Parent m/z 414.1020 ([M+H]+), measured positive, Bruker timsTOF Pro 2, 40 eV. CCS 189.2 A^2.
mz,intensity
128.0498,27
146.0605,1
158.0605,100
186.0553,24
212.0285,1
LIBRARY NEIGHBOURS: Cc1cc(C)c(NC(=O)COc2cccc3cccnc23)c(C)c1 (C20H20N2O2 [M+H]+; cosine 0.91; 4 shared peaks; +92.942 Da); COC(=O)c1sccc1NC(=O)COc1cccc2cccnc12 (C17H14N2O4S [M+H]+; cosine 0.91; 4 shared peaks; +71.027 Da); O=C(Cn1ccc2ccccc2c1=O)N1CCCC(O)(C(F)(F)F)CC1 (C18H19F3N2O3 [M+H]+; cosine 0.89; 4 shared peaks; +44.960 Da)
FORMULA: C21H17ClFN3O3
FRAGMENTS: 186.0553 C11H8NO2+; 158.0605 C10H8NO+; 128.0498 C9H6N+
RDBE: 14
SMILES: O=C(Cn1ccc2ccccc2c1=O)NC1CC(=O)N(c2ccc(Cl)c(F)c2)C1
